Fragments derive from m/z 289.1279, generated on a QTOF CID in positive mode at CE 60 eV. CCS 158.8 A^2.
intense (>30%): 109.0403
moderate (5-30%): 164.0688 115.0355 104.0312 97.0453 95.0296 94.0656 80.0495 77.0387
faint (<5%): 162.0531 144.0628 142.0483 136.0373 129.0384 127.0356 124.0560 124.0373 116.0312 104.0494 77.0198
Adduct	[M+H]+
Formula	C12H15F3N4O
Groups	amide; secondary amine; piperidine; pyrrolidine; pyrazole; trifluoromethyl
Smiles	c1(C(=O)NCC23CNCC2(C(F)(F)F)C3)ccn(C)n1
